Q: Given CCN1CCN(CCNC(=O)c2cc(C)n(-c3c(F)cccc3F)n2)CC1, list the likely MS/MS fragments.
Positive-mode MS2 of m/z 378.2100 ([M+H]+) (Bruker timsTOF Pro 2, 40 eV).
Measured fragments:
84.081 3 C5H10N+
115.124 2 C6H15N2+
141.139 5 C8H17N2+
220.069 44 C11H8F2N3+
221.053 32 C11H7F2N2O+
264.095 100 C13H12F2N3O+
CCS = 196.2
